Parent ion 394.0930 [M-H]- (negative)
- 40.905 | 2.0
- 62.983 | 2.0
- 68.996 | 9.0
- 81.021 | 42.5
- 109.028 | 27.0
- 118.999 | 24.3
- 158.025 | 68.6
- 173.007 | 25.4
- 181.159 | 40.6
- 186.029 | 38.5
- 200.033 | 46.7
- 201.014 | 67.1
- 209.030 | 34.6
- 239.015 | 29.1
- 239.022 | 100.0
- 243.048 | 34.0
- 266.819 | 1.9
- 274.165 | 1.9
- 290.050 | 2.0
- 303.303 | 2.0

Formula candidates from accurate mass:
C17H13F4N5O2 (-0.7 ppm), C12H24Cl2FN3O6 (-5.9 ppm), C14H17F4N5O2S (-9.2 ppm); 165 CHNOPSFCl formulas within 10 ppm
What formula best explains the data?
C17H13F4N5O2
Interpreted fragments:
118.999 C4F3N-; 68.996 CF3-
Annotated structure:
COc1ccc(-n2ncc(C(=O)Nc3cc(C)cc(F)c3)c2C(F)(F)F)nn1
Name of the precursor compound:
N-(3-fluoro-5-methylphenyl)-1-(6-methoxypyridazin-3-yl)-5-(trifluoromethyl)-1H-pyrazole-4-carboxamide
Which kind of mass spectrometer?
Bruker timsTOF Pro 2
CE:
40 eV
Collision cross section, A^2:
197.9
